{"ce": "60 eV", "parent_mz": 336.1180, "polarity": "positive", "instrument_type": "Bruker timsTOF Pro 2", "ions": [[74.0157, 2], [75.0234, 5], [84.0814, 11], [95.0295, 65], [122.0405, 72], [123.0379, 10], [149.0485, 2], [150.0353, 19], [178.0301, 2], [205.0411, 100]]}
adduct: [M+H]+
formula: C16H18FN3O2S
groups: amide, thioether, benzene ring, pyrrolidine, pyrazole, aryl fluoride
smiles: CSCC1CCCN1C(=O)c1nn(-c2cccc(F)c2)cc1O
